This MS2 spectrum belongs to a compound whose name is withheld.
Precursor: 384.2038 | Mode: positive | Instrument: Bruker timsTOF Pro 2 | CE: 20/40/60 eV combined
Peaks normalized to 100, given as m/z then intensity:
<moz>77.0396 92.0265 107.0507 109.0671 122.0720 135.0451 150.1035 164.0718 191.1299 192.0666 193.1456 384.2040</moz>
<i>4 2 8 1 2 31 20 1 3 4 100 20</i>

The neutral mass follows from [M+H]+ as 384.2038 - 1.0073 = 383.1965 Da.
Mass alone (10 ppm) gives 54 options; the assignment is C20H25N5O3, error +2.0 ppm, RDBE 11.
The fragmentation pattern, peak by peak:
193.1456 C10H17N4+, loss of C10H9NO3
192.0666 C10H10NO3+, loss of C10H16N4
150.1035 C8H12N3+, loss of C12H14N2O3
135.0451 C8H7O2+, loss of C12H19N5O; methylenedioxybenzyl or methoxybenzoyl
107.0507 C7H7O+, loss of C13H19N5O2
Annotation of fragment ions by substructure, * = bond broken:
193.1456 *N1CCN(c2cc(C3CC3)n[nH]2)CC1
192.0666 *C(=O)CNC(=O)c1cccc(OC)c1
135.0451 *C(=O)c1cccc(OC)c1
107.0507 *c1cccc(OC)c1
Output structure COc1cccc(C(=O)NCC(=O)N2CCN(c3cc(C4CC4)n[nH]3)CC2)c1, formula C20H25N5O3.
